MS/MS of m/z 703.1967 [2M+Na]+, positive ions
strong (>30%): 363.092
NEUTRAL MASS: 340.1035
FORMULA: C16H15F3N2O3
RDBE: 9
INSTRUMENT: Bruker timsTOF Pro 2
COLLISION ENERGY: 20/40/60 eV combined
CCS: 260.1
